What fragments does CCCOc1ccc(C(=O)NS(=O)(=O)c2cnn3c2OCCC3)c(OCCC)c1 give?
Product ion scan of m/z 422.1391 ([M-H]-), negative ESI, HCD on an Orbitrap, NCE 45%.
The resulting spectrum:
Mass,abundance
41.998,1.000
63.962,0.112
67.030,0.355
77.965,0.411
79.957,0.175
88.970,0.154
95.025,0.336
111.056,0.271
176.071,0.366
202.029,0.454
